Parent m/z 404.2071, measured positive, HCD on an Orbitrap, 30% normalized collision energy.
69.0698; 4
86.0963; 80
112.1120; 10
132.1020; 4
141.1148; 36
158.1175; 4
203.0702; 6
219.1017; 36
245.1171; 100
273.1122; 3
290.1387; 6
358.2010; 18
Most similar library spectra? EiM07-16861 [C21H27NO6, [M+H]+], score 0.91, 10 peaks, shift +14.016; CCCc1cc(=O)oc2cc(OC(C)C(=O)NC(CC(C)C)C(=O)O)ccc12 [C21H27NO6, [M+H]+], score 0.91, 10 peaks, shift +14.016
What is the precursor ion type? [M+H]+
Give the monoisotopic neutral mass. 403.1995
Assigned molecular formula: C22H29NO6
Which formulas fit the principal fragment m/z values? 358.2010 C21H28NO4+; 290.1387 C16H20NO4+; 245.1171 C15H17O3+; 219.1017 C13H15O3+; 203.0702 C12H11O3+; 141.1148 C8H15NO+; 112.1120 C7H14N+; 86.0963 C5H12N+
Class-specific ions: 86.0963 = leucine/isoleucine immonium
Report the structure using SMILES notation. CCCc1cc(=O)oc2c(C)c(OC(C)C(=O)NC(C(=O)O)C(C)CC)ccc12
Structure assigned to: EiM07-16925
